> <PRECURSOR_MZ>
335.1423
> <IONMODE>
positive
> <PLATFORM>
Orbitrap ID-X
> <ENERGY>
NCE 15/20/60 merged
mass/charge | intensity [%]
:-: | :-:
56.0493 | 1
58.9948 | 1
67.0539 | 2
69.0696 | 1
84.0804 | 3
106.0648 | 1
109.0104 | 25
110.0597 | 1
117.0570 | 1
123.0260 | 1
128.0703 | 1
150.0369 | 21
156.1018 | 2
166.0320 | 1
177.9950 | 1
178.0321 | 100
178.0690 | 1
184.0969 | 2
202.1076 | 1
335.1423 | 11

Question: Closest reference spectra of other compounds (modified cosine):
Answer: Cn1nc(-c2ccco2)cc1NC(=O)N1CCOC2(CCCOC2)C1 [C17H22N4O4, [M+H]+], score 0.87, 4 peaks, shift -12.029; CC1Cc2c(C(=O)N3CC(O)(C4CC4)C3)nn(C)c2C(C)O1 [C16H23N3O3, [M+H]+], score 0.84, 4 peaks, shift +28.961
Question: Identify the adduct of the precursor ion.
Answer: [M+H]+
Question: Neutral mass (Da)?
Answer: 334.1351
Question: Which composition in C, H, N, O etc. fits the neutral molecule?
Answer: C17H22N2O3S
Question: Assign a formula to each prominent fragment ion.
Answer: 178.0321 C9H8NOS+; 150.0369 C8H8NS+; 84.0804 C5H10N+
Question: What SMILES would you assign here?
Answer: CCOC(=O)C1CCN(C(=O)c2cc3sc(C)cc3n2C)CC1
